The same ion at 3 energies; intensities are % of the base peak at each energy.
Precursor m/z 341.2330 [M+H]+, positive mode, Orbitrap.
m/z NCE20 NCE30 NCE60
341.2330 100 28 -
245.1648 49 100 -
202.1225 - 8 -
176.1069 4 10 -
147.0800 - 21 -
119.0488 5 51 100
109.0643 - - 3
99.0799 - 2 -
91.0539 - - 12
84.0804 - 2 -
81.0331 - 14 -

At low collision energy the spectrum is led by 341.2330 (C20H29N4O+); at high energy, 119.0488 (C8H7O+) takes over.
Annotate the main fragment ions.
245.1648 C15H21N2O+, 176.1069 C11H14NO+, 147.0800 C10H11O+, 119.0488 C8H7O+, 91.0539 C7H7+, 81.0331 C5H5O+
Formula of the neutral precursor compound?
C20H28N4O
Canonical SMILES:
Cc1cc(C)n(CCN2CCCN(C(=O)c3ccccc3C)CC2)n1
